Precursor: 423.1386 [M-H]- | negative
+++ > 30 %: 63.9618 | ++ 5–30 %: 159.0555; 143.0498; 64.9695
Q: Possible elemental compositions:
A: C23H24N2O4S (+0.5 ppm), C19H27ClF2O6 (-1.3 ppm), C17H30Cl2N4O2S (-1.8 ppm), C15H28F3O8P (-3.6 ppm); 106 CHNOPSFCl formulas within 5 ppm
Q: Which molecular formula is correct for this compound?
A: C23H24N2O4S
Q: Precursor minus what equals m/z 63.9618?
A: C23H23N2O2
Q: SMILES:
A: c1(NC(=O)c2c(OCC)ccc3ccccc23)ccc(N2CCCCS2(=O)=O)cc1
Q: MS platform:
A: Orbitrap ID-X
Q: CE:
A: 60% (normalized)
